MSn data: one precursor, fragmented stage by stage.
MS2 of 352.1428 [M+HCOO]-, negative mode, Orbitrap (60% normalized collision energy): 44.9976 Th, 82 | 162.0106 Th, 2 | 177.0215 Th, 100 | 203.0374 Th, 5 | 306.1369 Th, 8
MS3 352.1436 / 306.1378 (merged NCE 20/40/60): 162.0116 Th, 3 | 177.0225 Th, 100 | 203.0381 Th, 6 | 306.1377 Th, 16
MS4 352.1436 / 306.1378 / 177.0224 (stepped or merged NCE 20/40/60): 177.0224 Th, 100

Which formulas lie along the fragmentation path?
C17H23ClN3O3-, minus CH2O2 gives C16H21ClN3O-, minus C7H15NO gives C9H6ClN2-
- Candidate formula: C16H22ClN3O
- SMILES: CC(CCCNCCO)Nc1ccnc2cc(Cl)ccc12
- Identify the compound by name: Cletoquine
